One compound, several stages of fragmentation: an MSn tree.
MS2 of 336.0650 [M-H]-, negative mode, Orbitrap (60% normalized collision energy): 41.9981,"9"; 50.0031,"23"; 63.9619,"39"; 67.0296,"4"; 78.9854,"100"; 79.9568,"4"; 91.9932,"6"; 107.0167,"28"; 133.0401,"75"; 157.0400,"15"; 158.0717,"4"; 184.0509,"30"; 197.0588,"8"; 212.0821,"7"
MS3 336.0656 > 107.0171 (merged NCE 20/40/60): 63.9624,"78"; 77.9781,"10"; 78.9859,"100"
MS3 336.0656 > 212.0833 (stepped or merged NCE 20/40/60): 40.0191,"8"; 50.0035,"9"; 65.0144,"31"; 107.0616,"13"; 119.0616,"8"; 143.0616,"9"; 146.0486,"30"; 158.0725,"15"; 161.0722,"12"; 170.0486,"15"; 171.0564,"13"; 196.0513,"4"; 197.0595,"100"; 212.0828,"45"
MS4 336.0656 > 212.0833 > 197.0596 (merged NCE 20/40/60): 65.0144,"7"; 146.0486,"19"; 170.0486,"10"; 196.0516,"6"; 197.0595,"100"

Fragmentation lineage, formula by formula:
C14H14N3O5S- -(C11H7N3O3)-> C3H7O2S-
C14H14N3O5S- -(C2H4O4S)-> C12H10N3O- -(CH3)-> C11H7N3O-
Question: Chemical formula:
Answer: C14H15N3O5S
Question: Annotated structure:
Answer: CC(C(=O)Nc1cccc(-n2ccc(C(=O)O)n2)c1)S(C)(=O)=O
